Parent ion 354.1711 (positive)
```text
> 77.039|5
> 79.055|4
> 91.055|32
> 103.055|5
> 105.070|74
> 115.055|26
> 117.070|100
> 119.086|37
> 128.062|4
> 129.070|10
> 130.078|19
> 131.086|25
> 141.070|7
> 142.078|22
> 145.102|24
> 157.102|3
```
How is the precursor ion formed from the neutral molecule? [M+H]+. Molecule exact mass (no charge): 353.1627. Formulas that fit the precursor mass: C12H25FN5O4P (+2.8 ppm), C21H23NO4 (+3.2 ppm), C10H23N7O7 (-5.9 ppm), C16H32ClNOS2 (+6.9 ppm); 50 CHNOPSFCl formulas within 10 ppm. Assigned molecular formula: C21H23NO4. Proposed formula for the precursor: C21H24NO4+. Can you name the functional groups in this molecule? amide; benzene ring. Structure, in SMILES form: Cc1ccc(C2(C(=O)Nc3cccc4c3OCCO4)CCOCC2)cc1. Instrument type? Bruker timsTOF Pro 2. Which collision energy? 60 eV. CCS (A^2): 181.1.
